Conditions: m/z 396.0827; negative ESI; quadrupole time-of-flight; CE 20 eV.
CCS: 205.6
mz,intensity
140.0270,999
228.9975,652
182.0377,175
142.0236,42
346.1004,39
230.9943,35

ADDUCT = [M-H]-
FORMULA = C22H20ClNO2S
PRECURSOR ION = C22H19ClNO2S-
FRAGMENTS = 228.9975 C9H8ClNO2S-, 182.0377 C9H9ClNO-, 140.0270 C7H7ClN-
SMILES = Cc1cc(Cl)ccc1NC(=O)CS(=O)C(c1ccccc1)c1ccccc1
